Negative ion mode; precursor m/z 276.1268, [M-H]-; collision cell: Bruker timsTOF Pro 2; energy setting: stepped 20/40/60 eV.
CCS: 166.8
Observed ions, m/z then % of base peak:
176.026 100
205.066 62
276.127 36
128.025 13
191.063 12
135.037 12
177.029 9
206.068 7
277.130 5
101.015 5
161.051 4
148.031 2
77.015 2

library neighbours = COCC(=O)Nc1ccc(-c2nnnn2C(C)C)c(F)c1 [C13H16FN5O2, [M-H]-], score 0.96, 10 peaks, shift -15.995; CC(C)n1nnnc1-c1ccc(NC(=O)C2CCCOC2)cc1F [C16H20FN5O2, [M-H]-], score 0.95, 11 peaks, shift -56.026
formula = C13H16FN5O
name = N-{3-fluoro-4-[1-(propan-2-yl)-1H-1,2,3,4-tetrazol-5-yl]phenyl}propanamide
smiles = CCC(=O)Nc1ccc(-c2nnnn2C(C)C)c(F)c1
